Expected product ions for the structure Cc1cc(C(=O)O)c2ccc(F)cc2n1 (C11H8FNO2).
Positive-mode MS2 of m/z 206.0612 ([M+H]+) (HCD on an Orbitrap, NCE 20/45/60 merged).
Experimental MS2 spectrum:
115.0541 : 4; 135.0477 : 3; 136.0556 : 4; 146.0399 : 7 = C9H5FN+; 161.0634 : 10 = C10H8FN+; 162.0713 : 21 = C10H9FN+; 178.0662 : 26 = C10H9FNO+; 206.0612 : 100 = C11H9FNO2+
